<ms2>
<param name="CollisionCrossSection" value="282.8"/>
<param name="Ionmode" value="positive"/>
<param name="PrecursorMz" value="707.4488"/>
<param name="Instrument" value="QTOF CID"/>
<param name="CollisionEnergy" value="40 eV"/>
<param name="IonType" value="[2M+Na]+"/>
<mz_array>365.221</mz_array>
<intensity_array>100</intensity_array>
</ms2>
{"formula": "C21H30N2O2", "fragments": "365.221 C21H30N2NaO2+", "rdbe": "8"}
